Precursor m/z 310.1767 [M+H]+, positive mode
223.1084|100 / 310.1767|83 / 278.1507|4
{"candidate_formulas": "C15H23N3O4 (+1.8 ppm), C18H22F3N (-3.3 ppm), C16H24FN3S (+6.2 ppm); 21 CHNOPSFCl formulas within 10 ppm", "formula": "C15H23N3O4", "fragments": "278.1507 C14H20N3O3+; 223.1084 C11H15N2O3+", "smiles": "C1CC(c2ocnc2C(=O)OC)CCN1CC(=O)NCCC", "name": "methyl 5-{1-[(propylcarbamoyl)methyl]piperidin-4-yl}-1,3-oxazole-4-carboxylate", "instrument": "Bruker timsTOF Pro 2", "collision_energy": "20 eV", "ccs": "180.1"}
